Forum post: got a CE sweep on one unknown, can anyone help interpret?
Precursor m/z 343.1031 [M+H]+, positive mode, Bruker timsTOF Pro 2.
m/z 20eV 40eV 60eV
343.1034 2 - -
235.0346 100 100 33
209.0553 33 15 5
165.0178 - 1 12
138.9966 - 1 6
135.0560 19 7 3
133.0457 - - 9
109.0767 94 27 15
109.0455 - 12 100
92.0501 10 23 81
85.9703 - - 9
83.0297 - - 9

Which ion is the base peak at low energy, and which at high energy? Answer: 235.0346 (C11H8FN2OS+) and 109.0455 (C7H6F+), respectively.
FORMULA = C17H15FN4OS
NAME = 3-{5-[(3-fluorophenyl)methyl]-1,3-thiazol-2-yl}-1-[(pyridin-2-yl)methyl]urea
SMILES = O=C(NCc1ccccn1)Nc1ncc(Cc2cccc(F)c2)s1
